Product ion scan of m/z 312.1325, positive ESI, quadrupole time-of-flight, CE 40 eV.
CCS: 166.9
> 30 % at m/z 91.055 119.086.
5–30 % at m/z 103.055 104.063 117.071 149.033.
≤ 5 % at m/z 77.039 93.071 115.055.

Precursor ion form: [M+H]+. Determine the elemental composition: C15H16F3N3O. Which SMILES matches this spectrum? n1(CC(=O)NCCc2ccccc2C)ccc(C(F)(F)F)n1. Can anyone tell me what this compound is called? N-[2-(2-methylphenyl)ethyl]-2-[3-(trifluoromethyl)-1H-pyrazol-1-yl]acetamide.
